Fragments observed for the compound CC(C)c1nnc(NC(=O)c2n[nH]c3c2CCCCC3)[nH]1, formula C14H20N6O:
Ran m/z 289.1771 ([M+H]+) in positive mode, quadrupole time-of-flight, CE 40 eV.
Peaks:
No.	Ion m/z	RelativeIntensity [%]
1	91.055	2
2	93.058	2
3	108.081	5
4	118.066	3
5	127.099	7
6	135.092	17
7	163.087	100
8	271.167	4
